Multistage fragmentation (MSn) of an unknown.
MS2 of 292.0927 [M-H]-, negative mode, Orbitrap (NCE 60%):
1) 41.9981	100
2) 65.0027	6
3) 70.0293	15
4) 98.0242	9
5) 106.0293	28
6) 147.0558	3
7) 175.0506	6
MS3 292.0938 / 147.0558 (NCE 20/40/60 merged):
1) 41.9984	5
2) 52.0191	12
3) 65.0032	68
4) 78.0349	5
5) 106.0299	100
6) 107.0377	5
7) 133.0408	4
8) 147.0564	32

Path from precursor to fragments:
C13H14N3O5-, minus C5H7NO4 gives C8H7N2O-
MolecularFormula: C13H15N3O5
What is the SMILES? c1(C)cc(C(=O)NCC(C)(O)C(=O)O)c2c(C)noc2n1
